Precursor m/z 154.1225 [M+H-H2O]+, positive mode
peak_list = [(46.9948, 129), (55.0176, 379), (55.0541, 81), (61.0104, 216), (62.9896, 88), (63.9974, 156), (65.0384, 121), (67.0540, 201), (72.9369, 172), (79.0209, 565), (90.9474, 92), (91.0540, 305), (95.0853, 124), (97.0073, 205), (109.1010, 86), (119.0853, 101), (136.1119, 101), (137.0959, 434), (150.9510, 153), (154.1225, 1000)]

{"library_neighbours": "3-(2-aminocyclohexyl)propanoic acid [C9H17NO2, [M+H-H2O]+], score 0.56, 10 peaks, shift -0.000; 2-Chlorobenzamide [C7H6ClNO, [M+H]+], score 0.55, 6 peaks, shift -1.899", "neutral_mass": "171.1259", "formula": "C9H17NO2", "class": "Organic acids and derivatives > Carboxylic acids and derivatives > Amino acids, peptides, and analogues", "groups": "carboxylic acid, primary amine", "smiles": "NCC1(CC(=O)O)CCCCC1", "name": "gabapentin", "instrument": "Orbitrap ID-X, MSn scans merged into one pseudo-MS2", "collision_energy": "merged NCE 20/30/40/60"}
